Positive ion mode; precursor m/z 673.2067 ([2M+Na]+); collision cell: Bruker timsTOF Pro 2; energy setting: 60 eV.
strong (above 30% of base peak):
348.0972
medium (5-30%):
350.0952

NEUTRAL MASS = 325.1081
FORMULA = C16H20ClNO4
FRAGMENTS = 348.0972 C16H20ClNNaO4+
